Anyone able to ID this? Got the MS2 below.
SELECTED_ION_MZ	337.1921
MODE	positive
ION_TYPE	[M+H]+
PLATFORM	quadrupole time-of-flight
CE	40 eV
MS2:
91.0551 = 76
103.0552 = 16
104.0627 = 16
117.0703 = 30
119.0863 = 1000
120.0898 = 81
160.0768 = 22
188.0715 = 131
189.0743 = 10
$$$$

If [M+H]+ is correct, the neutral compound is 337.1921 - 1.0073 = 336.1848 Da.
The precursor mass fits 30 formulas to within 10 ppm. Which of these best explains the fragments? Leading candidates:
C18H25FN2O3 -0.3 ppm, 99%
C21H24N2O2 +3.1 ppm, 99%
C11H22F2N8O2 +4.3 ppm, 95%
C18H28N2O2S -6.9 ppm, 100%
Equal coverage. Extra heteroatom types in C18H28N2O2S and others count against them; C21H24N2O2 stands (+3.1 ppm, RDBE 11).
Fragment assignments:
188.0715 C11H10NO2+, loss of C10H15N
119.0863 C9H11+, loss of C12H14N2O2
91.0551 C7H7+, loss of C14H18N2O2; benzyl/tropylium
Give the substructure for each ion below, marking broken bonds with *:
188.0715 *C(=O)c1cccc(NC(=O)C2CC2)c1
119.0863 *Cc1c(C)cccc1C
The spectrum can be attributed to 3-cyclopropaneamido-N-[(2,6-dimethylphenyl)methyl]-N-methylbenzamide, C21H24N2O2, Cc1cccc(C)c1CN(C)C(=O)c1cccc(NC(=O)C2CC2)c1.
